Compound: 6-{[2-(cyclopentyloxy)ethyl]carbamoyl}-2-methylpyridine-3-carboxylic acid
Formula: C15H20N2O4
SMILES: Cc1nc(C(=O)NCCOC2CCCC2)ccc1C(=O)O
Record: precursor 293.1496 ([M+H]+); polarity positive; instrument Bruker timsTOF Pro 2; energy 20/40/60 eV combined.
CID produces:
207.077 = 100, 225.088 = 87, 136.040 = 85, 182.046 = 51, 163.051 = 41,
118.030 = 27, 90.034 = 15, 164.035 = 14, 93.034 = 11, 108.045 = 9,
80.050 = 8, 94.029 = 7
